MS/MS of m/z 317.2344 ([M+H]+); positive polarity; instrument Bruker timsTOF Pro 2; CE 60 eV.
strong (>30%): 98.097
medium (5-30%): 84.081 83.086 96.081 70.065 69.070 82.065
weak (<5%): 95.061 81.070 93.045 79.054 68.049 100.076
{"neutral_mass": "316.2263", "formula": "C18H28N4O", "rdbe": "7", "smiles": "O=C(CC1CCCC1)N(Cc1cncnc1)C1CCCNCC1"}
